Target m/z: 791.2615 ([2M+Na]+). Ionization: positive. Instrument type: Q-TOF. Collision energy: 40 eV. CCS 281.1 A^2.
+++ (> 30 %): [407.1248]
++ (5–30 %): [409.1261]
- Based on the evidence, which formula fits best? C17H24N2O6S
